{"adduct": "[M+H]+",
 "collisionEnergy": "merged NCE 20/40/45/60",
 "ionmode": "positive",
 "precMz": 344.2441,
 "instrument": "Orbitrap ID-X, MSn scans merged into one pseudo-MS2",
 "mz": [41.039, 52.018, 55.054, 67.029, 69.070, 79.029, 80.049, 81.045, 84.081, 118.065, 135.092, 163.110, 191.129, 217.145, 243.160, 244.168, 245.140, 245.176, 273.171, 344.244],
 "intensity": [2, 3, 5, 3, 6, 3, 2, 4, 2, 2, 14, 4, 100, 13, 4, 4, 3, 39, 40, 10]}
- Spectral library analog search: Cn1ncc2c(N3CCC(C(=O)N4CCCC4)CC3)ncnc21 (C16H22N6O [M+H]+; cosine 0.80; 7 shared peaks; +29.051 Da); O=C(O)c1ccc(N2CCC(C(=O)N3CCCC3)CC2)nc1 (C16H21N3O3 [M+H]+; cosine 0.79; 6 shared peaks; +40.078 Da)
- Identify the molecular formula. C19H29N5O
- Which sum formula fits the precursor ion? C19H30N5O+
- Note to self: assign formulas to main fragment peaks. 273.171 C15H21N4O+, 245.176 C14H21N4+, 191.129 C10H15N4+
- What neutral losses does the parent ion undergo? C4H9N (pyrrolidine) to 273.171
- Propose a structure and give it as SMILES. C1CN(c2cc(N3CCCCC3)ncn2)CCC1C(=O)N1CCCC1
